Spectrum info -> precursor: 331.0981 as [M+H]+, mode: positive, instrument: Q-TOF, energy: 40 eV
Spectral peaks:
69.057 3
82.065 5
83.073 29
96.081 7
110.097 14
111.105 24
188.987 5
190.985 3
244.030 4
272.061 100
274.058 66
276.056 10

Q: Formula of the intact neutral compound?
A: C15H20Cl2N2O2
Q: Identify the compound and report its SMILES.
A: CNC(=O)C1CCCCN1CCOc1cc(Cl)cc(Cl)c1
